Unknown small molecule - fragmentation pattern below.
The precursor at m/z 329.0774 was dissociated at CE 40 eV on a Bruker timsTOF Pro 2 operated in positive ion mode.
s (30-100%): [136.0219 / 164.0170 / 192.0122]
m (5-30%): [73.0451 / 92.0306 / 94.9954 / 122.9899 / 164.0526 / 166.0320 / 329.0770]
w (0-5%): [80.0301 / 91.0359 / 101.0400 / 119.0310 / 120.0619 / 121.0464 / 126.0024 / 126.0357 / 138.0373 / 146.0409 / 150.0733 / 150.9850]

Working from [M+H]+: M = 329.0774 - 1.0073 = 328.0701 Da.
Elemental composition C14H14F2N2O3S (+2.5 ppm, RDBE 8), picked from 95 formulas within 10 ppm.
My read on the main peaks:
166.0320 C8H8NOS+, loss of C6H7F2NO2
164.0170 C8H6NOS+, loss of C6H9F2NO2
150.0733 C6H10F2NO+, loss of C8H5NO2S
136.0219 C7H6NS+, loss of C7H9F2NO3
121.0464 C5H7F2O+, loss of C9H8N2O2S
92.0306 C3H4F2N+, loss of C11H11NO3S
73.0451 C4H6F+, loss of C10H9FN2O3S
Explained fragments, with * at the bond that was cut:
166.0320 *c1coc(-c2csc(C)n2)c1
164.0170 *c1coc(-c2csc(C)n2)c1
150.0733 *C(=O)N1CCC(*)(C(F)F)C1
121.0464 *CCC(O)(C*)C(F)F
What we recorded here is 3-(difluoromethyl)-1-[5-(2-methyl-1,3-thiazol-4-yl)furan-3-carbonyl]pyrrolidin-3-ol, with formula C14H14F2N2O3S and SMILES Cc1nc(-c2cc(C(=O)N3CCC(O)(C(F)F)C3)co2)cs1.
